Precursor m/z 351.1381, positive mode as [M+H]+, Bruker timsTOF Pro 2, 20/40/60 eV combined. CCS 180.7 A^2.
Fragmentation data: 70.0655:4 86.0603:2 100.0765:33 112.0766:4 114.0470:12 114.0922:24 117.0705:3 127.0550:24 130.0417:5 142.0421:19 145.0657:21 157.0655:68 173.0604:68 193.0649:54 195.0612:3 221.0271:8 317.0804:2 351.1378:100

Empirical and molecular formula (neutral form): C17H22N2O4S. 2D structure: COc1ccc(S(=O)(=O)NCCN2CCOCC2)c2ccccc12. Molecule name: 4-methoxy-N-[2-(morpholin-4-yl)ethyl]naphthalene-1-sulfonamide.
